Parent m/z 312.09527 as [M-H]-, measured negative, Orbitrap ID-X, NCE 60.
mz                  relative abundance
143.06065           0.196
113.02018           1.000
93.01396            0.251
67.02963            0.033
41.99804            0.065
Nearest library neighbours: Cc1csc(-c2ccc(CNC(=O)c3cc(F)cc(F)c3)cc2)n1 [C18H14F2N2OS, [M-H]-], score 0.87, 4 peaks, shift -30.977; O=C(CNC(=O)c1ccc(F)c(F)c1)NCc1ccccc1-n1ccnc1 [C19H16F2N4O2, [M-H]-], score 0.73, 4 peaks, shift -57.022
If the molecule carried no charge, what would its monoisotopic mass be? 313.1027
Formulas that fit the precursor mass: C17H13F2N3O (-0.4 ppm), C9H15ClF3N7 (-1.3 ppm), C12H25ClNO2PS (-2.1 ppm); 24 CHNOPSFCl formulas within 5 ppm
Best-fit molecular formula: C17H13F2N3O
Diagnostic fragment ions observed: 41.99804 = cyanate
SMILES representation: O=C(NCc1ccc(-n2ccnc2)cc1)c1ccc(F)c(F)c1
Known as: 3,4-DIFLUORO-N-{[4-(1H-IMIDAZOL-1-YL)PHENYL]METHYL}BENZAMIDE
